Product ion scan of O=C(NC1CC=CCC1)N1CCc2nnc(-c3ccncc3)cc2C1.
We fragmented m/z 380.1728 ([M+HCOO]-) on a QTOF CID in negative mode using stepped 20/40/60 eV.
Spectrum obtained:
334.1688 100 C19H20N5O-
211.0987 45 C12H11N4-
184.0874 12 C11H10N3-
156.0811 8
183.0904 5
154.0656 3
196.0739 2
Collision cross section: 195.1
